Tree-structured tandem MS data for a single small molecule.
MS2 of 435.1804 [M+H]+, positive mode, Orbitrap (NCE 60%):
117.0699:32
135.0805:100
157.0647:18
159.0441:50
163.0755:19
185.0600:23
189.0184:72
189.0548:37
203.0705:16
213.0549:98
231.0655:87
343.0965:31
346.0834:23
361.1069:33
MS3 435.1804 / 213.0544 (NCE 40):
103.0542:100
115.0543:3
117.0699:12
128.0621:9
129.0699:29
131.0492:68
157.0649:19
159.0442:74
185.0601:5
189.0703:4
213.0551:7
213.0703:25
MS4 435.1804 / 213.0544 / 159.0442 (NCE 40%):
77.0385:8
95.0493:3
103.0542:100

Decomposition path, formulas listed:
C26H27O6+, minus C13H18O3 gives C13H9O3+, minus C3H2O gives C10H7O2+
formula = C26H26O6
class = Isoflavonoids / Isoflavans
smiles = COc1cc(O)ccc1-c1coc2c(CC=C(C)C)c3c(c(O)c2c1=O)C=CC(C)(C)O3
